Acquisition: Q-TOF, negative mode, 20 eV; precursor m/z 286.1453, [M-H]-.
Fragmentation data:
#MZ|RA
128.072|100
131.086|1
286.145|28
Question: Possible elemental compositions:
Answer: C10H21N7OS (-0.9 ppm), C17H21NO3 (+1.5 ppm), C14H22FNO4 (-2.5 ppm), C11H23F2NO5 (-6.5 ppm), C10H18FN7O2 (+6.9 ppm); 15 CHNOPSFCl formulas within 10 ppm
Question: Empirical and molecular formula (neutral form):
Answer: C17H21NO3
Question: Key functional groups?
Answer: carboxylic acid; amide; benzene ring; pyrrolidine
Question: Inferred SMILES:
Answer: CC1(C(=O)O)CCN(C(=O)Cc2ccc3c(c2)CCC3)C1
